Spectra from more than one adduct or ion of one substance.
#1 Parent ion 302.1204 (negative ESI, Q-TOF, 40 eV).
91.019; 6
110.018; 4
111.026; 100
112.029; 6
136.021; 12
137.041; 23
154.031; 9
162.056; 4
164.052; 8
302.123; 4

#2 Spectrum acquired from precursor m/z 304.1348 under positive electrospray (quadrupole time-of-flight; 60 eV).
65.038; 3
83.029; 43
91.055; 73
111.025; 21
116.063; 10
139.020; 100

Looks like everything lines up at 303.1277 from 302.1204 as [M-H]-; 303.1275 from 304.1348 as [M+H]+ neutral.
{"formula": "C17H18FNO3", "fragments": "from the [M+H]+ precursor, 139.020 C7H4FO2+; 111.025 C6H4FO+; 83.029 C5H4F+", "smiles": "CC(NC(=O)c1ccc(O)cc1F)C(O)Cc1ccccc1"}
